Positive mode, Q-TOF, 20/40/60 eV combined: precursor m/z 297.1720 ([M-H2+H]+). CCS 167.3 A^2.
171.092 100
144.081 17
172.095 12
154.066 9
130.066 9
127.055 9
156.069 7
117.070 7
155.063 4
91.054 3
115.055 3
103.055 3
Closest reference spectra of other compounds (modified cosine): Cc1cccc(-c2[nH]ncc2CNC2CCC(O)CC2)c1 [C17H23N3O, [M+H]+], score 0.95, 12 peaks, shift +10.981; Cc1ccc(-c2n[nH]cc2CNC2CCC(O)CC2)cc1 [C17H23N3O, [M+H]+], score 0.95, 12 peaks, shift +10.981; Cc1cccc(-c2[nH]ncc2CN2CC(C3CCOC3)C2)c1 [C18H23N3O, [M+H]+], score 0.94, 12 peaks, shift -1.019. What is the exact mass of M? 298.1794. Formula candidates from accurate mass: C16H27ClN2O (-2.7 ppm), C17H22N4O (+3.4 ppm), C13H28ClFN2O2 (-6.6 ppm), C12H22F4N4 (+7.8 ppm); 16 CHNOPSFCl formulas within 10 ppm. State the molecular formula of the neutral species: C17H22N4O. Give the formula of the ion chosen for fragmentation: C17H21N4O+. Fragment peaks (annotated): 171.092 C11H11N2+, 156.069 C10H8N2+, 154.066 C11H8N+, 91.054 C7H7+. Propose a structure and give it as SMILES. Cc1cccc(-c2[nH]ncc2CN2CCC(CC(N)=O)C2)c1.
